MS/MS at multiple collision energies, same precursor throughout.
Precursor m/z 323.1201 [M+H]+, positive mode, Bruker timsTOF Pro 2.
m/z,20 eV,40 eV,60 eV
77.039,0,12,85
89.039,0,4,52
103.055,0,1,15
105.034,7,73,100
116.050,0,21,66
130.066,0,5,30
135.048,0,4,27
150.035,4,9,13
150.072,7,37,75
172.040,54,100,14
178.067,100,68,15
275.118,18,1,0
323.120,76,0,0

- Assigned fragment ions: 275.118 C18H15N2O+, 178.067 C10H9FNO+, 172.040 C10H6NO2+, 150.072 C9H9FN+, 150.035 C8H5FNO+, 135.048 C8H6FN+, 116.050 C8H6N+
- What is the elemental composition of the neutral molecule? C19H15FN2O2
- Inferred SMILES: O=C(c1cc(-c2ccccc2)on1)N1CCCc2cccc(F)c21
- Which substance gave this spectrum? 8-fluoro-1-(5-phenyl-1,2-oxazole-3-carbonyl)-1,2,3,4-tetrahydroquinoline
